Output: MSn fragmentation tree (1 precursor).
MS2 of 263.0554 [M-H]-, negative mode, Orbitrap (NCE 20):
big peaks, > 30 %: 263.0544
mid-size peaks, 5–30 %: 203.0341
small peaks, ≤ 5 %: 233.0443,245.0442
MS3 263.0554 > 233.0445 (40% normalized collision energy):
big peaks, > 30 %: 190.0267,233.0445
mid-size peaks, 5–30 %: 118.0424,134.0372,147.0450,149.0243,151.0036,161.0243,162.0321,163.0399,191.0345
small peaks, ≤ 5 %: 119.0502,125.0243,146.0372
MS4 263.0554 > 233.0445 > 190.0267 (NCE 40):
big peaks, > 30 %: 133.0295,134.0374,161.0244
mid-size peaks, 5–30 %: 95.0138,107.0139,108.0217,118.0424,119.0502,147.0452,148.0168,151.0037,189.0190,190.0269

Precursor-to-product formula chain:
C13H11O6- -(CH2O)-> C12H9O5- -(C2H3O)-> C10H6O4-
1. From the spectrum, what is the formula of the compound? C13H12O6
2. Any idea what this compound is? Penialidin F
3. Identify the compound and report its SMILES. CC1(O)Cc2oc3cc(O)c(O)cc3c(=O)c2CO1
4. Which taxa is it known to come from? Penicillium simplicissimum, Penicillium janthinellum, among others
